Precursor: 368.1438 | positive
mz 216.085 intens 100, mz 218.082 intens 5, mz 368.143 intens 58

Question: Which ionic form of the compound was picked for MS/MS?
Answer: [M+H]+
Question: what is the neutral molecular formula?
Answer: C20H21N3O2S
Question: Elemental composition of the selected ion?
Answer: C20H22N3O2S+
Question: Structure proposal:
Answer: c1(Cn2cc(C(=O)NC)ccc2=O)csc(-c2ccc(C(C)C)cc2)n1
Question: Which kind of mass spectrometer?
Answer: Bruker timsTOF Pro 2
Question: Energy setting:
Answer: 20 eV
Question: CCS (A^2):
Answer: 197.1
